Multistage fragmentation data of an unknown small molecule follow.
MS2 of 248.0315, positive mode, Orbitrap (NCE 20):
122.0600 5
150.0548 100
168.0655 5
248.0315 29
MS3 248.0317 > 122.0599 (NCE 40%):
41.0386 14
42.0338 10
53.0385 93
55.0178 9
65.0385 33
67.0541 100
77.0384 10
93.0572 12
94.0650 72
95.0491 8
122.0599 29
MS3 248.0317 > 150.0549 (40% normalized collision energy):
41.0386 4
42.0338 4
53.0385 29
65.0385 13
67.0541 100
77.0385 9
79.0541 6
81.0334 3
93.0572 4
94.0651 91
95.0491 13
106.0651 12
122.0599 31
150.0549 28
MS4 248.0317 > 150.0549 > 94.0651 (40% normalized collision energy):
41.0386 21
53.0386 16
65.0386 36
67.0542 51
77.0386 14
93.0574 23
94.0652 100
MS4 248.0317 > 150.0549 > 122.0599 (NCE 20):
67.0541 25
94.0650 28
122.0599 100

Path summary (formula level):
C8H11NO6P+ -(CH3O5P)-> C7H8NO+
C8H11NO6P+ -(H3O4P)-> C8H8NO2+ -(C2O2)-> C6H8N+
C8H11NO6P+ -(H3O4P)-> C8H8NO2+ -(CO)-> C7H8NO+
Q: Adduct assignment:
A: [M+H]+
Q: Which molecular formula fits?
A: C8H10NO6P
Q: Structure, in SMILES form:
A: Cc1ncc(COP(=O)(O)O)c(C=O)c1O
Q: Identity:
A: pyridoxal phosphate
